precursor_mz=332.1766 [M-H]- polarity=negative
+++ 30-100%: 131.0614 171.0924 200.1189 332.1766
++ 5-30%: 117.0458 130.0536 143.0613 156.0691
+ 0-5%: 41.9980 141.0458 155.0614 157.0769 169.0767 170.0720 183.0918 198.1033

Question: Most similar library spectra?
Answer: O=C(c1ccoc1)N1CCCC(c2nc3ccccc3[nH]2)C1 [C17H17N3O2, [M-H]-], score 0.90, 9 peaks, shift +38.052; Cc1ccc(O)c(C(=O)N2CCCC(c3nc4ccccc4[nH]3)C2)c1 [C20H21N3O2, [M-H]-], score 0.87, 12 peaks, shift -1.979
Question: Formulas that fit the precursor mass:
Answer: C21H23N3O (-0.7 ppm), C8H22F3N9O2 (-2.9 ppm), C14H20FN9 (+3.9 ppm); 12 CHNOPSFCl formulas within 5 ppm
Question: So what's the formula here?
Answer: C21H23N3O
Question: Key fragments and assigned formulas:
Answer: 200.1189 C12H14N3-, 171.0924 C11H11N2-, 156.0691 C10H8N2-, 143.0613 C9H7N2-, 141.0458 C9H5N2-, 131.0614 C8H7N2-, 130.0536 C8H6N2-, 117.0458 C7H5N2-
Question: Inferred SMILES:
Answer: Cc1ccc(C(=O)N2CCCC(c3nc4ccccc4[nH]3)C2)cc1C
Question: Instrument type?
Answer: Orbitrap ID-X, MSn scans merged into one pseudo-MS2
Question: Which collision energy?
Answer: stepped or merged NCE 20/40/60
